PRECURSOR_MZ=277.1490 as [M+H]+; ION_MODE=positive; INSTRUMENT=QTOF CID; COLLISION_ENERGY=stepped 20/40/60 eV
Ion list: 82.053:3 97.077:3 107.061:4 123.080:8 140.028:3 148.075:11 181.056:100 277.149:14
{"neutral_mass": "276.1409", "precursor_ion": "C14H21N4S+", "fragments": "181.056 C7H9N4S+, 148.075 C7H8N4+", "formula": "C14H20N4S", "rdbe": "7", "groups": "thioether, pyrimidine", "smiles": "Cc1cc2nnc(SC3CCCC3(C)C)n2c(C)n1", "name": "3-[(2,2-dimethylcyclopentyl)sulfanyl]-5,7-dimethyl-[1,2,4]triazolo[4,3-c]pyrimidine"}
